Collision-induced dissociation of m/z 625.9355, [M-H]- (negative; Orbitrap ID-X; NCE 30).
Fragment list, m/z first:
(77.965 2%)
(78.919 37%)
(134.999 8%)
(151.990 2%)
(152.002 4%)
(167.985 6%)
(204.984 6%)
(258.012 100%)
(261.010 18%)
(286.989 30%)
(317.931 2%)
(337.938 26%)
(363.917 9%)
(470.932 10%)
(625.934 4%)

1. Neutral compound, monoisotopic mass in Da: 626.9433
2. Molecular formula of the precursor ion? C24H16BrCl2FN3O5S-
3. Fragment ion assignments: 134.999 C3H5NO3S-, 78.919 Br-
4. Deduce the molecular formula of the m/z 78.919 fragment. Br-
5. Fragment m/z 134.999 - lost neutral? C21H11BrCl2FN2O2
6. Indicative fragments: 78.919 = bromide
7. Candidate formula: C24H17BrCl2FN3O5S
8. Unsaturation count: 16
9. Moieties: amide, nitrile, sulfonamide, benzene ring, aryl fluoride, aryl chloride, aryl bromide
10. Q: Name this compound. Elsulfavirine
11. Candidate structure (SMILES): CCC(=O)NS(=O)(=O)c1ccc(NC(=O)Cc2ccc(Br)c(Oc3cc(Cl)cc(C#N)c3)c2F)c(Cl)c1
